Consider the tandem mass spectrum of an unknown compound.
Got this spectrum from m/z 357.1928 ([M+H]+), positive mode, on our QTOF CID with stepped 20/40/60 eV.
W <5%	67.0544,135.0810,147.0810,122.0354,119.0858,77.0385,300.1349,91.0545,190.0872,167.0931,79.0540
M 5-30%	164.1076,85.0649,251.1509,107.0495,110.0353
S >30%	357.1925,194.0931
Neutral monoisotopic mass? 356.1848
Proposed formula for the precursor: C19H25N4O3+
MS2 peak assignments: 251.1509 C12H19N4O2+, 194.0931 C9H12N3O2+, 164.1076 C10H14NO+, 107.0495 C7H7O+, 85.0649 C5H9O+
How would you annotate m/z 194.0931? C9H12N3O2+
Which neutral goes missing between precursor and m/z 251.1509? C7H6O
Are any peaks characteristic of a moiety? 77.0385 = phenyl
Predicted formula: C19H24N4O3
What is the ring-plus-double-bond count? 10
What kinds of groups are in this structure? urea, benzene ring, pyrazole
Name: 3-methyl-N-{1-[(oxolan-2-yl)methyl]-1H-pyrazol-4-yl}-2,3,4,5-tetrahydro-1,4-benzoxazepine-4-carboxamide
SMILES: CC1COc2ccccc2CN1C(=O)Nc1cnn(CC2CCCO2)c1
